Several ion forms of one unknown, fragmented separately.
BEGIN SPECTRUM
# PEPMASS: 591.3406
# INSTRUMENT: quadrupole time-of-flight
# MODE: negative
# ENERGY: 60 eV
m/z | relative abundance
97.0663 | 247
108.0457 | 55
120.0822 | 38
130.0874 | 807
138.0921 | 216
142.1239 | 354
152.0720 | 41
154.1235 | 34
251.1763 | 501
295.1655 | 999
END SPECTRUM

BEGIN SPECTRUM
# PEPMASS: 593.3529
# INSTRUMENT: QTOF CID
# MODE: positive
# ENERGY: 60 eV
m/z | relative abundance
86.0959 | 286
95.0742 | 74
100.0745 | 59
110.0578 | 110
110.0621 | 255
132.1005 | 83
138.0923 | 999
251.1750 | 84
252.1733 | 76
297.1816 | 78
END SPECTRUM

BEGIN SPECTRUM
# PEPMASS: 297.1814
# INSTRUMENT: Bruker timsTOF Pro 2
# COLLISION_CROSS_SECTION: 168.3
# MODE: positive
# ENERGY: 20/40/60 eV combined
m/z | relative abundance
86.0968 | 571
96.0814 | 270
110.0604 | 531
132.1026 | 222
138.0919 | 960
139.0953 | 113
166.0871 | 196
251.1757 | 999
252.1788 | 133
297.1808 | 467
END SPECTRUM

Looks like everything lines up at 296.1739 from 591.3406 as [2M-H]-, 296.1728 from 593.3529 as [2M+H]+, 296.1741 from 297.1814 as [M+H]+ neutral.
{"formula": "C15H24N2O4", "fragments": "from the [2M-H]- precursor, 295.1655 C15H23N2O4-; 251.1763 C14H23N2O2-; 142.1239 C8H16NO-; 130.0874 C6H12NO2-; 97.0663 C6H9O-", "smiles": "CCC(C)C(NC(=O)C(C)Cc1c(C)noc1C)C(=O)O"}
